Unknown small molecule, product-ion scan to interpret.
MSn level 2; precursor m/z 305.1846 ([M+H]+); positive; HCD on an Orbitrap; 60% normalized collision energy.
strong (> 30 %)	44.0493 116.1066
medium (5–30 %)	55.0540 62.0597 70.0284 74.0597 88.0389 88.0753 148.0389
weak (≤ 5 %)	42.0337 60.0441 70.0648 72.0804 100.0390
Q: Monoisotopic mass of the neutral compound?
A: 304.1787
Q: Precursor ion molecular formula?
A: C17H25N2O3+
Q: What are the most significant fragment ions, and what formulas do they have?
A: 116.1066 C6H14NO+, 88.0389 C3H6NO2+, 44.0493 C2H6N+
Q: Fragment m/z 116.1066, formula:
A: C6H14NO+
Q: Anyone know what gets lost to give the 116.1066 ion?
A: C11H11NO2
Q: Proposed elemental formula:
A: C17H24N2O3
Q: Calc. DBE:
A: 7
Q: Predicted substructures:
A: urea, benzene ring
Q: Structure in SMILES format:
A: CC1CCOCCN1C(=O)Nc1cccc2c1OC(C)(C)C2
